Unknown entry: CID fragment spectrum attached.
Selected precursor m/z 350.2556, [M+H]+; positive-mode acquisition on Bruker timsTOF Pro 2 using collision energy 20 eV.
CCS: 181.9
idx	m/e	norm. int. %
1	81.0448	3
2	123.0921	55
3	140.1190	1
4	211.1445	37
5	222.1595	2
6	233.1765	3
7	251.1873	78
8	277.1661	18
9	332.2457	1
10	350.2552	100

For [M+H]+ the neutral molecule weighs 350.2556 - 1.0073 = 349.2483.
With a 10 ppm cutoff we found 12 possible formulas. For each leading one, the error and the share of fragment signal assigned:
C18H31N5O2 +1.6 ppm, 100%
C13H32ClN9 +4.0 ppm, 68%
C17H35NO6 +5.4 ppm, 51%
C16H30F3N5 +8.6 ppm, 79%
m/z 211.1445 fits C18H31N5O2 (as C11H19N2O2+) and rules out C16H30F3N5.
Fragment-based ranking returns C18H31N5O2; error = +1.6 ppm, RDBE = 6.
Explaining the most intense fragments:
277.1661 C14H21N4O2+, loss of C4H11N
251.1873 C13H23N4O+, loss of C5H9NO
211.1445 C11H19N2O2+, loss of C7H13N3
123.0921 C7H11N2+, loss of C11H21N3O2
Matched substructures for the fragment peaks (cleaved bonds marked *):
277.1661 *C(=O)N1CCCC(C(=O)NCc2ccn(C(C)C)n2)C1
251.1873 *N1CCCC(C(=O)NCc2ccn(C(C)C)n2)C1
211.1445 *C(=O)C1CCCN(C(=O)NCC(C)C)C1
123.0921 *Cc1ccn(C(C)C)n1
Thus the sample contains N1-(2-methylpropyl)-N3-{[1-(propan-2-yl)-1H-pyrazol-3-yl]methyl}piperidine-1,3-dicarboxamide (C18H31N5O2), drawn as CC(C)CNC(=O)N1CCCC(C(=O)NCc2ccn(C(C)C)n2)C1.
